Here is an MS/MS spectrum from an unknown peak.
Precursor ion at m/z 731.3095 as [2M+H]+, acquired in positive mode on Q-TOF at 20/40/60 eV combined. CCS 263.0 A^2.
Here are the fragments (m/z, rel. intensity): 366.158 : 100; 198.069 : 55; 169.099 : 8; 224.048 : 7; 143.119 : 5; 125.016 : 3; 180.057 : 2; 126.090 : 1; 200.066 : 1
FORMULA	C18H24ClN3O3
SMILES	CC(=O)N1CCC(NC(=O)N2CCC(O)C2c2ccc(Cl)cc2)CC1
